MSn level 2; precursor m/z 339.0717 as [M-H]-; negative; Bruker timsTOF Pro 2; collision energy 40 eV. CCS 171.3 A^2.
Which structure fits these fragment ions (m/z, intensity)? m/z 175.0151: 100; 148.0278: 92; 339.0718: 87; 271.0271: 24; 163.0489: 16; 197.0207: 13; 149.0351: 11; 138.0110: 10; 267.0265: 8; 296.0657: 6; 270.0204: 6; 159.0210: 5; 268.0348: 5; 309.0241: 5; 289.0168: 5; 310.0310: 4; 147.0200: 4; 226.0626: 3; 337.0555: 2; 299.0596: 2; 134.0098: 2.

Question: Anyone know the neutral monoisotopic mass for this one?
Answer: 340.0783
Question: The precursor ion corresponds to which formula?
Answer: C14H10F3N4O3-
Question: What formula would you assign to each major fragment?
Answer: 309.0241 C12H4F3N4O3-, 289.0168 C12H3F2N4O3-, 271.0271 C12H4FN4O3-, 270.0204 C12H3FN4O3-, 175.0151 C8H3N2O3-, 163.0489 C6H6F3N2-, 149.0351 C7H5N2O2-, 148.0278 C7H4N2O2-
Question: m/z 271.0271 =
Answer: C12H4FN4O3-
Question: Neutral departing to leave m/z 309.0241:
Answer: C2H6
Question: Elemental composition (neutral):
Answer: C14H11F3N4O3
Question: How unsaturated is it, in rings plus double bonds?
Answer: 10
Question: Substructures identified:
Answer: amide; benzene ring; pyrazole; trifluoromethyl
Question: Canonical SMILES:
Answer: CCn1cc(C(=O)Nc2ccc3oc(=O)[nH]c3c2)c(C(F)(F)F)n1
